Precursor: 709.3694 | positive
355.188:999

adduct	[2M+H]+
formula	C18H22N6O2
fragments	355.188 C18H23N6O2+
instrument	Bruker timsTOF Pro 2
collision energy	20 eV
ccs	265.9
